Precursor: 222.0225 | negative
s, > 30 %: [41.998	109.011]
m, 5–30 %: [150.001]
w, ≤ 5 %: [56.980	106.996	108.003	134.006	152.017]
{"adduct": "[M-H]-", "neutral_mass": "223.0303", "formula": "C10H9NO3S", "fragments": "150.001 C7H4NOS-, 41.998 CNO-", "diagnostic_ions": "41.998 = cyanate", "groups": "carboxylic acid, benzene ring", "smiles": "CC(C(=O)O)n1sc2ccccc2c1=O", "instrument": "Orbitrap ID-X", "collision_energy": "NCE 60"}
